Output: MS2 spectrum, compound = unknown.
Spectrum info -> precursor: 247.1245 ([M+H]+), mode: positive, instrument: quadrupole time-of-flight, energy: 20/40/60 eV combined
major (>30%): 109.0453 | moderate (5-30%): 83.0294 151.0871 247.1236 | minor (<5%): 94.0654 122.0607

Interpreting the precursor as [M+H]+ gives M = 247.1245 - 1.0073, i.e. 246.1172 Da.
Of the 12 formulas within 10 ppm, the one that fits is C14H15FN2O (+1.6 ppm, RDBE 8).
Main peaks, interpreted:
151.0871 C8H11N2O+, loss of C6H5F
122.0607 C7H8NO+, loss of C7H8FN
109.0453 C7H6F+, loss of C7H10N2O; fluorobenzyl
94.0654 C6H8N+, loss of C8H8FNO
Cleaved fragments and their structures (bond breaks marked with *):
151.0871 *CNC(=O)C1(C#N)CCCC1
122.0607 *C(=O)C1(C#N)CCCC1
109.0453 *Cc1ccccc1F
94.0654 *C1(C#N)CCCC1
Final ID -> N#CC1(C(=O)NCc2ccccc2F)CCCC1 | C14H15FN2O
